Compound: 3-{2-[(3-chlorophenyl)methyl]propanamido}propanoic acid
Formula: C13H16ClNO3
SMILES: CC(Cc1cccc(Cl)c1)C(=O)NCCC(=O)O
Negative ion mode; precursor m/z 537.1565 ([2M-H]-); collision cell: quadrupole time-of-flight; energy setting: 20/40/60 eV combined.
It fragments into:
179.0286=0.03 <C10H8ClO->
196.0527=0.25 <C10H11ClNO->
268.0745=1.00 <C13H15ClNO3->
Ion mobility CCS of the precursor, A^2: 223.5
